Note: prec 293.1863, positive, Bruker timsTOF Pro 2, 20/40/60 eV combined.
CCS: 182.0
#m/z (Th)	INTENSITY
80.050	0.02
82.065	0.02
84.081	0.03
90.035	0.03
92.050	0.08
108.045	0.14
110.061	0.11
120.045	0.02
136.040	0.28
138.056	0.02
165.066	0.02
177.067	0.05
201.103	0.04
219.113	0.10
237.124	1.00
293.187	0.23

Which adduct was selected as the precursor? [M+H]+. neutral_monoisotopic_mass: 292.1787. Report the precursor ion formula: C16H25N2O3+. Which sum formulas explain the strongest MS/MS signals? 237.124 C12H17N2O3+, 219.113 C12H15N2O2+, 136.040 C7H6NO2+, 110.061 C6H8NO+, 108.045 C6H6NO+. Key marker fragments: 84.081 = tetrahydropyridinium (piperidine type). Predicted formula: C16H24N2O3. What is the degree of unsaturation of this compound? 6. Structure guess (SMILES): Cc1cc(C(=O)N2CCC(OC(C)(C)C)CC2)cc(O)n1.
